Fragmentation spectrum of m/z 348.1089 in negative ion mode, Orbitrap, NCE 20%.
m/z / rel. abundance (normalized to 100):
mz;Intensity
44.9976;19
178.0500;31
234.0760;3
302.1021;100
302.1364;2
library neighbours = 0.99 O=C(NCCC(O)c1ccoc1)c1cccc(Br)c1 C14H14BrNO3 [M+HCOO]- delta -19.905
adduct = [M+HCOO]-
formula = C16H17NO5
fragments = 302.1021 C16H16NO5-; 44.9976 CHO2-
smiles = COC(=O)c1ccc(C(=O)NCCC(O)c2ccco2)cc1
